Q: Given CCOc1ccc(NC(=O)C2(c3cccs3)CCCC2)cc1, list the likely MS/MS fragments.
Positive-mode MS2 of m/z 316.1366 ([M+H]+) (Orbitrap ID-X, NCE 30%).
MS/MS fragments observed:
- DOMINANT [>30%]: 69.0698 85.0105 151.0576 153.0732
- INTERMEDIATE [5-30%]: 119.0855 136.0757 164.0707 316.1369
